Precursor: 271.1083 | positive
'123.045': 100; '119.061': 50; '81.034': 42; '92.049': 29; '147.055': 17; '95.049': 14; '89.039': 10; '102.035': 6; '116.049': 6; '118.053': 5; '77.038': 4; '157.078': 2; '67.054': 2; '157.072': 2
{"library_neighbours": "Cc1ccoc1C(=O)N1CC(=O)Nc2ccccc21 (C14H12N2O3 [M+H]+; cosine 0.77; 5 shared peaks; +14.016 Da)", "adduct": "[M+H]+", "candidate_formulas": "C15H14N2O3 (+2.2 ppm), C13H11FN6 (-7.0 ppm), C8H11FN8O2 (+7.9 ppm), C10H20FO5P (-8.2 ppm), C8H19FN4OS2 (+9.6 ppm); 28 CHNOPSFCl formulas within 10 ppm", "formula": "C15H14N2O3", "smiles": "Cc1cc(C(=O)Nc2ccc3c(c2)CC(=O)N3)c(C)o1", "instrument": "Bruker timsTOF Pro 2", "collision_energy": "60 eV", "ccs": "166.7"}
